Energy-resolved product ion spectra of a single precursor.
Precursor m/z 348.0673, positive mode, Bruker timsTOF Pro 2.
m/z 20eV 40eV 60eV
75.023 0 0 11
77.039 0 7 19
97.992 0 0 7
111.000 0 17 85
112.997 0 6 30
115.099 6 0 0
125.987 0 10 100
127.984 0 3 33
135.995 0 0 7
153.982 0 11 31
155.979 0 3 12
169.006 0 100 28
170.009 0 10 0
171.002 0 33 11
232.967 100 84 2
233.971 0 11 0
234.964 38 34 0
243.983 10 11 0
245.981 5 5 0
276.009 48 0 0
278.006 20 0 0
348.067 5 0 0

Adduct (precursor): [M+H]+
Which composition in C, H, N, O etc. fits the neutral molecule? C14H18ClNO5S
Write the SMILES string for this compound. c1(S(=O)(=O)N2CCOCC2(C)C)ccc(Cl)cc1C(=O)OC
